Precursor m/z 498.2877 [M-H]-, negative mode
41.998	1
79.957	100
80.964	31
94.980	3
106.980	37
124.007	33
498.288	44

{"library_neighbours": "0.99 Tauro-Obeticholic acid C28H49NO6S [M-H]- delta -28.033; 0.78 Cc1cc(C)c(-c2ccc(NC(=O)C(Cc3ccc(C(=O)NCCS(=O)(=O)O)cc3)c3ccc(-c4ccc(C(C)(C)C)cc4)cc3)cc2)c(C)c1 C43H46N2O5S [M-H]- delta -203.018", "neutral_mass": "499.2968", "formula": "C26H45NO6S", "fragments": "124.007 C2H6NO3S-, 106.980 C2H3O3S-, 80.964 HO3S-, 79.957 O3S-", "rdbe": "5", "class": "Bile acids, alcohols and derivatives", "np_class": "Terpenoids / Steroids", "smiles": "CC(CCC(=O)NCCS(=O)(=O)O)C1CCC2C3C(O)CC4CC(O)CCC4(C)C3CCC12C", "main_family": "Hominidae", "instrument": "Orbitrap ID-X", "collision_energy": "merged NCE 20/60/75"}
